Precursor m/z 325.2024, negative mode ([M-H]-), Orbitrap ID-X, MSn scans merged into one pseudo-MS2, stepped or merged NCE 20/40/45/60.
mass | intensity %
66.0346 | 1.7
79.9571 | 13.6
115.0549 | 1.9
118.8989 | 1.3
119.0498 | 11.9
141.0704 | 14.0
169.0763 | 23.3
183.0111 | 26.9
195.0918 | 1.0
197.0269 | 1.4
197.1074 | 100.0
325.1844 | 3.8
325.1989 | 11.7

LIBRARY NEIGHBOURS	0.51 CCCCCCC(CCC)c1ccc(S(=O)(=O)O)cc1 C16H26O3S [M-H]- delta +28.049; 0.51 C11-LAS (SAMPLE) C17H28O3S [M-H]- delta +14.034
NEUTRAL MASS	326.2107
FORMULA	C19H26N4O
SMILES	CN(C)CCCNC(=O)c1ccccc1-c1n[nH]c2c1CCCC2
